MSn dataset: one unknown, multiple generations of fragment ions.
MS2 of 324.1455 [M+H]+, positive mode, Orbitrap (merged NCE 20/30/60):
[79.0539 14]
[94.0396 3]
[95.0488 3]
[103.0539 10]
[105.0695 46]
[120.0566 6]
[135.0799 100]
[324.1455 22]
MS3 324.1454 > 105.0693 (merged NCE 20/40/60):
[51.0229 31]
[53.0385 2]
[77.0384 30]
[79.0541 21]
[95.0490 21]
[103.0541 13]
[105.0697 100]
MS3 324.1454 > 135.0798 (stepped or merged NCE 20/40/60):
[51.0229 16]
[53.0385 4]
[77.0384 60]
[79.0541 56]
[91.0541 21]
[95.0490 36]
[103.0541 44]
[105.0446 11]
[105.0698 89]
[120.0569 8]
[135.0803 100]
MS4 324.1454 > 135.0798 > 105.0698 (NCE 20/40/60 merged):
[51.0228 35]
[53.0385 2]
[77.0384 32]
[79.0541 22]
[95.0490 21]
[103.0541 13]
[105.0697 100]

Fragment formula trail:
C17H18N5O2+ -(C9H9N5O2)-> C8H9+
C17H18N5O2+ -(C8H7N5O)-> C9H11O+ -(CH2O)-> C8H9+
Formula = C17H17N5O2
Smiles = COc1ccccc1CCNC(=O)c1ccc(-n2cccn2)nn1
